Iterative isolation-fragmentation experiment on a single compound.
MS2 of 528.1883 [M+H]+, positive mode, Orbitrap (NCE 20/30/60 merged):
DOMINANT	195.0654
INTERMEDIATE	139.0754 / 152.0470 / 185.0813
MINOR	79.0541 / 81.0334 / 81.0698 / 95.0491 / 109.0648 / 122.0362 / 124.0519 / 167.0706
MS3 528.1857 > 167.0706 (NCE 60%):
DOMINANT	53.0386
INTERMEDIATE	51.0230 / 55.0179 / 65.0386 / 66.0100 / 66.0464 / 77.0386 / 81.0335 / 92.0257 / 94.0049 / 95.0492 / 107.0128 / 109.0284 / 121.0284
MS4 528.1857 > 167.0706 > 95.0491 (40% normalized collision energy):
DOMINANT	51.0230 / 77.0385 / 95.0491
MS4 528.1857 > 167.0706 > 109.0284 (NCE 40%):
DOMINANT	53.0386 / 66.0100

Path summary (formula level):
C27H30NO10+ -(C18H19NO7)-> C9H11O3+ -(C3H6O)-> C6H5O2+
1. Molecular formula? C27H29NO10
2. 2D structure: COc1cc(C(=O)OCc2cccc(COC(=O)c3cc(OC)c(OC)c(OC)c3)n2)cc(OC)c1OC
3. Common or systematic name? Pirozadil
